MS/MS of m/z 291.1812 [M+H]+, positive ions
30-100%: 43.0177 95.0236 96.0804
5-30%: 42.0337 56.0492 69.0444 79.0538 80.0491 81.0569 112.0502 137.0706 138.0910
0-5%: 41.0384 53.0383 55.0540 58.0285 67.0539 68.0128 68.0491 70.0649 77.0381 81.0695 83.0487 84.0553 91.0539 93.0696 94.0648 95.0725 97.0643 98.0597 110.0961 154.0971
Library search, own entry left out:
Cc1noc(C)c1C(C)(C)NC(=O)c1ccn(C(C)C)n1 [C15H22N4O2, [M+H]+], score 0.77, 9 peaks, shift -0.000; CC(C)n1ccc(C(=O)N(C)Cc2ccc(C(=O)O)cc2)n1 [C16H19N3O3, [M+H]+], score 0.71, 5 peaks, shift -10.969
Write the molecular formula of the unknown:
C15H22N4O2
Molecular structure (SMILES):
Cc1noc(C)c1C(C)(C)NC(=O)c1cnn(C(C)C)c1
Instrument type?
Orbitrap ID-X
Energy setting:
60% (normalized)
